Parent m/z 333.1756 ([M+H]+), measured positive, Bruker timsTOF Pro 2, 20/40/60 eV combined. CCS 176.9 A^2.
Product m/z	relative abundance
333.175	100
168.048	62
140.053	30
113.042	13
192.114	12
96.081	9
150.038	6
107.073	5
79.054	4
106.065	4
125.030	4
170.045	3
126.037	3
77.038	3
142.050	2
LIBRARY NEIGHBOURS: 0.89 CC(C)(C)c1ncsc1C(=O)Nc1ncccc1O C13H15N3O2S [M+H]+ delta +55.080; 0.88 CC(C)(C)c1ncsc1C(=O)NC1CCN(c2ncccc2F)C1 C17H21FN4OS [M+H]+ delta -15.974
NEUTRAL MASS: 332.1671
CANDIDATE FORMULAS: C17H24N4OS (+3.7 ppm), C16H26ClFN2O2 (+4.9 ppm), C15H26FN2O3P (+5.5 ppm), C21H26ClF (-7.2 ppm), C16H23F3N2O2 (-8.5 ppm); 33 CHNOPSFCl formulas within 10 ppm
FORMULA: C17H24N4OS
PRECURSOR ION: C17H25N4OS+
FRAGMENTS: 192.114 C10H14N3O+; 168.048 C8H10NOS+; 150.038 C8H8NS+; 140.053 C7H10NS+; 96.081 C6H10N+
SMILES: C(=O)(c1scnc1C(C)(C)C)N1CCCC(c2nccn2C)C1
NAME: 1-(4-tert-butyl-1,3-thiazole-5-carbonyl)-3-(1-methyl-1H-imidazol-2-yl)piperidine
